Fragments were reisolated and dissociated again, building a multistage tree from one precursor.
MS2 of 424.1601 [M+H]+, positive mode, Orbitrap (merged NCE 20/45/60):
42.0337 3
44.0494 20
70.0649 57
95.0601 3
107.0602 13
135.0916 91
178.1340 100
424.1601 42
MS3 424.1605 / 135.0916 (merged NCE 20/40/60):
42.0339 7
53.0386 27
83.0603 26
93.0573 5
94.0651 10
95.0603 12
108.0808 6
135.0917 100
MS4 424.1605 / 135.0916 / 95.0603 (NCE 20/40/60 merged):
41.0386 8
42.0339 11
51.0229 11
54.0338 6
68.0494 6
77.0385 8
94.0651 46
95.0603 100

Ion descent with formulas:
C22H23FN5OS+, minus C14H12FN3OS gives C8H11N2+, minus C3H4 gives C5H7N2+
Q: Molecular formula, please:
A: C22H22FN5OS
Q: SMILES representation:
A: Cc1[nH]ncc1C1CCN(Cc2nc3cc(-c4ccc(F)cc4)sc3c(=O)[nH]2)CC1
